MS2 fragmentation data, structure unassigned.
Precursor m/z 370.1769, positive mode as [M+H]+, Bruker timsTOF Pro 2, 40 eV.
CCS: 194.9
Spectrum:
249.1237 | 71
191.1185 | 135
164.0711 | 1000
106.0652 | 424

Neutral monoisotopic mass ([M+H]+): 370.1769 - 1.0073 = 369.1696 Da
Exam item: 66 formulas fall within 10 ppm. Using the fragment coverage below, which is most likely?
C13H23N9O2S +0.2 ppm, 100%
C17H24FN3O5 -1.0 ppm, 100%
C20H23N3O4 +2.1 ppm, 100%
C18H28NO5P -2.4 ppm, 100%
C19H28ClNO4 -2.9 ppm, 100%
Rather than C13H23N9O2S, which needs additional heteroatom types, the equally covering C20H23N3O4 is selected (+2.1 ppm, RDBE 11).
Assigned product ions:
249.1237 C13H17N2O3+, loss of C7H7NO
191.1185 C11H15N2O+, loss of C9H9NO3
164.0711 C9H10NO2+, loss of C11H14N2O2
106.0652 C7H8N+, loss of C13H16N2O4
Cleavage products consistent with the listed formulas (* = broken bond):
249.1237 *CN(CC)CC(=O)Nc1ccc2c(c1)OCCO2
191.1185 *CN(CC)CC(=O)Nc1ccccc1
Conclusion: 2-({[(2,3-dihydro-1,4-benzodioxin-6-yl)carbamoyl]methyl}(ethyl)amino)-N-phenylacetamide, C20H23N3O4, CCN(CC(=O)Nc1ccccc1)CC(=O)Nc1ccc2c(c1)OCCO2.
